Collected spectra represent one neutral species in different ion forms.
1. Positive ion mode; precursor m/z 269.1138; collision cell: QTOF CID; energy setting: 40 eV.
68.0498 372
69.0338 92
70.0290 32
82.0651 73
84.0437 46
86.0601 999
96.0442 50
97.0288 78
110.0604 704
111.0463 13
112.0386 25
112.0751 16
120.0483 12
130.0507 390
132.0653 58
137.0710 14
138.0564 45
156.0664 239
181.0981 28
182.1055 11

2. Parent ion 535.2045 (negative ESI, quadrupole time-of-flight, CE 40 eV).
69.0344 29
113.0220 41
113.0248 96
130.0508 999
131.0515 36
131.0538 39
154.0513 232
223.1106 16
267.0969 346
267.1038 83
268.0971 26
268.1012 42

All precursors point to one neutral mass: 268.1065 from 269.1138 as [M+H]+, 268.1059 from 535.2045 as [2M-H]-.
1. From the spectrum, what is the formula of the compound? C12H16N2O5
2. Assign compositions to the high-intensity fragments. from the [M+H]+ precursor, 156.0664 C7H10NO3+, 130.0507 C5H8NO3+, 110.0604 C6H8NO+, 86.0601 C4H8NO+, 68.0498 C4H6N+
3. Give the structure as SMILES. Cc1noc(C)c1CC(=O)N1CCOCC1C(=O)O
